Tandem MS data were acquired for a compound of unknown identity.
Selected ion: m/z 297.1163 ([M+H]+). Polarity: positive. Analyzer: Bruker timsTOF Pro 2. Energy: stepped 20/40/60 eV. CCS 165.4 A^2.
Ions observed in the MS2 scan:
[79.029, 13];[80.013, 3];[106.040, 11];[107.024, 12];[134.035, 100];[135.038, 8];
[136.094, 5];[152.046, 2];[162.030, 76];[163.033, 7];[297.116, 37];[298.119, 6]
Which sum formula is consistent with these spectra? C13H14F2N4O2. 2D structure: O=C(c1ccc2[nH]c(=O)[nH]c2n1)N1CCC(C(F)F)CC1. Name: 5-[4-(difluoromethyl)piperidine-1-carbonyl]-1H,2H,3H-imidazo[4,5-b]pyridin-2-one.
